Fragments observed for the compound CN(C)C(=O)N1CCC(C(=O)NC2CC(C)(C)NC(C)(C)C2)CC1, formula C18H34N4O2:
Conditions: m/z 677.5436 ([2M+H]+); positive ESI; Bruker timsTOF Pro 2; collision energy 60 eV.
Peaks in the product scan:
> (111.089,5%)
> (112.075,5%) "C6H10NO+"
> (123.119,23%) "C9H15+"
> (140.144,36%) "C9H18N+"
> (155.081,6%) "C7H11N2O2+"
> (183.114,26%) "C9H15N2O2+"
> (200.139,15%) "C9H18N3O2+"
> (226.157,19%) "C11H20N3O2+"
> (266.185,7%)
> (322.250,15%) "C18H32N3O2+"
> (339.275,100%) "C18H35N4O2+"
CCS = 263.7
